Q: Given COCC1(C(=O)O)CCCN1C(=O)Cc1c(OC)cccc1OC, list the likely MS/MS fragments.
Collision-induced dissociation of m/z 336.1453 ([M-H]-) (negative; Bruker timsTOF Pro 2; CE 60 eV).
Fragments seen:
# DOMINANT, > 30 %
133.029, 161.024
# INTERMEDIATE, 5–30 %
80.050, 82.065, 117.034, 121.028, 132.022, 158.080, 161.035
# MINOR, ≤ 5 %
107.049, 119.039, 146.025
